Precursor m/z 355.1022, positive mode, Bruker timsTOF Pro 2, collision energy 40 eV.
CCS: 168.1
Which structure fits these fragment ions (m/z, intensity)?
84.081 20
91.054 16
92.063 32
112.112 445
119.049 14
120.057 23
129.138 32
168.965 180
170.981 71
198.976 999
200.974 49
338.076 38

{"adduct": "[M+H]+", "formula": "C16H23BrN2O2", "smiles": "COc1ccc(Br)cc1CC(=O)N1CCCC(C(C)N)C1", "name": "1-[3-(1-aminoethyl)piperidin-1-yl]-2-(5-bromo-2-methoxyphenyl)ethan-1-one"}
